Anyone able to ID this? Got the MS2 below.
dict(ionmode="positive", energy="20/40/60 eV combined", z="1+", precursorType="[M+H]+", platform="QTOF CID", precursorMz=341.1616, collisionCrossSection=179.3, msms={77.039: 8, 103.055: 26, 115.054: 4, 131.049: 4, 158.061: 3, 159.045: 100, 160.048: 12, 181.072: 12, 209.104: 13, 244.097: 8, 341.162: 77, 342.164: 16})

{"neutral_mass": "340.1535", "fragments": "209.104 C9H13N4O2+; 181.072 C7H9N4O2+; 159.045 C10H7O2+; 103.055 C8H7+; 77.039 C6H5+", "formula": "C18H20N4O3", "rdbe": "11", "smiles": "CCn1cnnc1C1CN(C(=O)c2oc3ccccc3c2C)CCO1"}
